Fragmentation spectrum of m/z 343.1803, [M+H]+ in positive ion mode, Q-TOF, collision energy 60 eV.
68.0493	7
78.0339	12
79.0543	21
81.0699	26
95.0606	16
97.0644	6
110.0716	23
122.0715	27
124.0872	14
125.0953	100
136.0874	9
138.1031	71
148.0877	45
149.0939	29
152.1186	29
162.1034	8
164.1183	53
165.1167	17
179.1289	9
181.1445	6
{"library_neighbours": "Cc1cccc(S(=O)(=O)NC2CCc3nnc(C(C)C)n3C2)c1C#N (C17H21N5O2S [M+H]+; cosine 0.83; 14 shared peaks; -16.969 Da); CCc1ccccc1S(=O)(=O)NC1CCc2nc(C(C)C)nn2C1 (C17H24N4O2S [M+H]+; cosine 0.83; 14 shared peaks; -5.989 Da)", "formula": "C15H26N4O3S", "fragments": "164.1183 C9H14N3+, 152.1186 C8H14N3+, 148.0877 C8H10N3+, 138.1031 C7H12N3+, 122.0715 C6H8N3+, 110.0716 C5H8N3+, 81.0699 C6H9+, 79.0543 C6H7+", "smiles": "CC(C)c1nnc2n1CC(NS(=O)(=O)CC1CCCCO1)CC2"}
